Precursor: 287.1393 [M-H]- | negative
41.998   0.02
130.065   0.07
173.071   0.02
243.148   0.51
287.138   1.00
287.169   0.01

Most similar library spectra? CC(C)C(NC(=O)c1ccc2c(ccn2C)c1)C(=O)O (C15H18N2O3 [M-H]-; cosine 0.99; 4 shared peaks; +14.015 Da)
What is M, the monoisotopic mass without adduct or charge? 288.1474
Elemental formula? C16H20N2O3
Parent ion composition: C16H19N2O3-
What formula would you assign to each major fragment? 243.148 C15H19N2O-; 130.065 C9H8N-
Likely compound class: Carboxylic acids and derivatives
Which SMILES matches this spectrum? CCC(C)C(NC(=O)c1ccc2c(ccn2C)c1)C(=O)O
Instrument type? Orbitrap ID-X
Collision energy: NCE 20/30/60 merged
